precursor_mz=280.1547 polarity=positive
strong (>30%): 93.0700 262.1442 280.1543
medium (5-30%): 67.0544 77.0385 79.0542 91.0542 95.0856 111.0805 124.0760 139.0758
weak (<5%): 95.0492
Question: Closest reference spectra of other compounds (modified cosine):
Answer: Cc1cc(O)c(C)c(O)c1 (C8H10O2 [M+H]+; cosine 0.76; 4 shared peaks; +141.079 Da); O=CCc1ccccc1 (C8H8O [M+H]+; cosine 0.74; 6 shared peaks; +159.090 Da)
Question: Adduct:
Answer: [M+H]+
Question: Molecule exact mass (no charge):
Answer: 279.1471
Question: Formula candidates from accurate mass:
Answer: C8H21N7O2S (-1.1 ppm), C15H21NO4 (+1.3 ppm), C8H18F5N5 (-2.9 ppm), C16H22FNS (+6.2 ppm); 12 CHNOPSFCl formulas within 10 ppm
Question: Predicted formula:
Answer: C15H21NO4
Question: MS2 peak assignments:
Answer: 262.1442 C15H20NO3+; 139.0758 C8H11O2+; 111.0805 C7H11O+; 95.0856 C7H11+; 93.0700 C7H9+; 91.0542 C7H7+; 77.0385 C6H5+; 67.0544 C5H7+
Question: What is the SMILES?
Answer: O=C(NC1CC2CC2(C(=O)O)C1)C1CC2CCC(C1)O2
Question: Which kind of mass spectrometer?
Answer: Bruker timsTOF Pro 2
Question: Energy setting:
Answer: 20/40/60 eV combined
Question: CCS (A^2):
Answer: 162.2
